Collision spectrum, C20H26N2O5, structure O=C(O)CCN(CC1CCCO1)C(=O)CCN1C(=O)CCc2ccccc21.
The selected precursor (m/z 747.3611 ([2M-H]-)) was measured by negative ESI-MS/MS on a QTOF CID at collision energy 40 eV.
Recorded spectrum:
strong [over 30%]: m/z 226.1087 [C11H16NO4-]
medium [5 to 30%]: m/z 146.0607 [C9H8NO-] / 154.0874 [C8H12NO2-] / 373.1759 [C20H25N2O5-]
weak [up to 5%]: m/z 172.1008 [C11H12N2-]
Collision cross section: 265.6
